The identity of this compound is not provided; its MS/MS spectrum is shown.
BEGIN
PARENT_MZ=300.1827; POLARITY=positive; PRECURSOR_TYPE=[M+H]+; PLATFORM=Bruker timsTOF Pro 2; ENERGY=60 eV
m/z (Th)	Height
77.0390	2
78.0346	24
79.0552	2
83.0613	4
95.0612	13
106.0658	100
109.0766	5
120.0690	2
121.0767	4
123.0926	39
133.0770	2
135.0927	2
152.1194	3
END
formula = C16H21N5O
name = 3-(1-methyl-1H-imidazol-2-yl)-N-[1-(pyridin-2-yl)ethyl]pyrrolidine-1-carboxamide
smiles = CC(NC(=O)N1CCC(c2nccn2C)C1)c1ccccn1
